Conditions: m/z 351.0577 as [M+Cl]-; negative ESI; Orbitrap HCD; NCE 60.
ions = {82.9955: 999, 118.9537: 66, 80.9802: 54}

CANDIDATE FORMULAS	C16H16N2O3S (+0.4 ppm), C16H13F5O (-1.1 ppm), C11H19F3N2OS2 (-2.5 ppm), C17H9FN6 (+3.2 ppm), C11H11F3N6O2 (-4.0 ppm); 34 CHNOPSFCl formulas within 5 ppm
FORMULA	C16H16N2O3S
GROUPS	amide; benzene ring; morpholine; thiophene
SMILES	c1cc(C(=O)N2CCOCC2)ccc1NC(=O)c1cccs1
